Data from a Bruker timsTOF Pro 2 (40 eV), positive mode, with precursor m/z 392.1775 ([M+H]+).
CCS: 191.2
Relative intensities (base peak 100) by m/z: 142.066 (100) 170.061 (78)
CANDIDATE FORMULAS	C23H22FN3O2 (+1.6 ppm), C22H27ClFNO2 (-3.1 ppm), C14H25F4N3O5 (-7.2 ppm); 100 CHNOPSFCl formulas within 10 ppm
FORMULA	C23H22FN3O2
SMILES	O=C(NC1CCN(C(=O)Cc2cccc3cccnc23)CC1)c1ccccc1F
